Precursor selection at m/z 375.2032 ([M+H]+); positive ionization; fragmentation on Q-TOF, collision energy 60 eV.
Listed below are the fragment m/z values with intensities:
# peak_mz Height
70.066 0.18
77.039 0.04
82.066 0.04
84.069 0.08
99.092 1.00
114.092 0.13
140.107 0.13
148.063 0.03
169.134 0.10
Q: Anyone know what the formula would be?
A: C19H26N4O4
Q: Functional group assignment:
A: amide, methoxy, tertiary amine, benzene ring, piperazine
Q: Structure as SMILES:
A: COc1ccc(OCc2noc(CN3CCN(C(=O)C(C)C)CC3)n2)cc1
